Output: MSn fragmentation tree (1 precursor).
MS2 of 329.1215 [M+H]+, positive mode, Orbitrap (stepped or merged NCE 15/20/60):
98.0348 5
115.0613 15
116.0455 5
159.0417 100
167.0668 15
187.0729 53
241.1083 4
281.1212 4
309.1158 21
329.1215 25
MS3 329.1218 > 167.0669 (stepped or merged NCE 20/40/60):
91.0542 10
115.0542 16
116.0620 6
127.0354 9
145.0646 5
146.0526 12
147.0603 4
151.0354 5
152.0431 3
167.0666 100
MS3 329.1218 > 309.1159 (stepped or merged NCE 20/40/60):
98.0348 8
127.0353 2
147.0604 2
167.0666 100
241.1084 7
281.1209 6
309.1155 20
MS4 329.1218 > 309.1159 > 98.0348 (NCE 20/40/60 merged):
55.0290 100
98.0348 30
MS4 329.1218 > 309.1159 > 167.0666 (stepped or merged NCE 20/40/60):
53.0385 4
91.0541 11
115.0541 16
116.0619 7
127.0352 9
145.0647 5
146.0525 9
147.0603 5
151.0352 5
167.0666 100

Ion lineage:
C14H16F3N4O2+ -(C4H7FN4O2)-> C10H9F2+
C14H16F3N4O2+ -(FH)-> C14H15F2N4O2+ -(C11H11F2NO)-> C3H4N3O+
C14H16F3N4O2+ -(FH)-> C14H15F2N4O2+ -(C4H6N4O2)-> C10H9F2+
Q: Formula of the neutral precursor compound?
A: C14H15F3N4O2
Q: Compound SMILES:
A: CC(C)(C(=O)NCc1n[nH]c(=O)[nH]1)c1cccc(C(F)(F)F)c1
Q: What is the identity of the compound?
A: 2-methyl-N-[(5-oxo-4,5-dihydro-1H-1,2,4-triazol-3-yl)methyl]-2-[3-(trifluoromethyl)phenyl]propanamide
